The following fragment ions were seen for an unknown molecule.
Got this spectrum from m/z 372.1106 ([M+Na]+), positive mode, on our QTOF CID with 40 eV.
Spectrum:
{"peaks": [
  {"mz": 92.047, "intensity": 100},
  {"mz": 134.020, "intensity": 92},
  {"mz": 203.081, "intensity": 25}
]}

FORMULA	C15H19N5O3S
SMILES	Cc1ccc(S(=O)(=O)Nc2[nH]nnc2C(=O)N2CCCC2)c(C)c1
NAME	2,4-dimethyl-N-[4-(pyrrolidine-1-carbonyl)-1H-1,2,3-triazol-5-yl]benzene-1-sulfonamide
